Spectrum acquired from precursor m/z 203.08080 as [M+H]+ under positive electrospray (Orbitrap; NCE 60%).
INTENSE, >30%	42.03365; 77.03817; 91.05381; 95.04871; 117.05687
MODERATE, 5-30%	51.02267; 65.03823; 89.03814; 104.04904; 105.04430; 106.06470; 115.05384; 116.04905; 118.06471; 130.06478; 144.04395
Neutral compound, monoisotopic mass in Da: 202.0742. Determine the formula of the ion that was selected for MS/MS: C11H11N2O2+. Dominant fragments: 77.03817 C6H5+. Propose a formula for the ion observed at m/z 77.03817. C6H5+. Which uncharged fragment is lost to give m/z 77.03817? C5H6N2O2. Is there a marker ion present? 77.03817 = phenyl. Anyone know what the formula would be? C11H10N2O2. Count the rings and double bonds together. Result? 8. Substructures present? carboxylic acid; benzene ring; pyrazole. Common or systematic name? 3-methyl-1-phenyl-1H-pyrazole-4-carboxylic acid. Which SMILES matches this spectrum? Cc1nn(-c2ccccc2)cc1C(=O)O.
